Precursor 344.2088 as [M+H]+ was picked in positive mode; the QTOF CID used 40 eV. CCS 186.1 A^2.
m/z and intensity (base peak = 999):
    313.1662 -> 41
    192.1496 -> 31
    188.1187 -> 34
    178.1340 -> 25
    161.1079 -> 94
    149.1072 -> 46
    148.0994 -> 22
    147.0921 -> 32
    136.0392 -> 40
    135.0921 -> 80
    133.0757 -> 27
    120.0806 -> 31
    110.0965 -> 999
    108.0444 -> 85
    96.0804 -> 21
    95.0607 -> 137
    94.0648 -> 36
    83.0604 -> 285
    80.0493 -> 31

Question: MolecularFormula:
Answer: C18H25N5O2
Question: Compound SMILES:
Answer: CN1CCCC(CNC(=O)c2cc(C3CC3)no2)C1c1cncn1C
